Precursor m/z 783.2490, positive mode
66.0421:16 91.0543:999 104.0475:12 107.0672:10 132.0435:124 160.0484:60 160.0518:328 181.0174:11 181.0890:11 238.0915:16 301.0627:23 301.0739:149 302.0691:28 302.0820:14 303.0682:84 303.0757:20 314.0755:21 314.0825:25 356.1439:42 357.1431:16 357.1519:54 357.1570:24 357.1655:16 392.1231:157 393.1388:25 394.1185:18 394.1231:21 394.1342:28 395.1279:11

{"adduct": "[2M+H]+", "formula": "C21H18ClN5O", "precursor_ion": "C42H37Cl2N10O2+", "fragments": "91.0543 C7H7+", "diagnostic_ions": "91.0543 = benzyl/tropylium", "smiles": "N(Cc1ccccc1)c1ccc(NC(=O)c2ccc3c(c2)nnn3C)cc1Cl", "instrument": "Bruker timsTOF Pro 2", "collision_energy": "60 eV", "ccs": "286.6"}
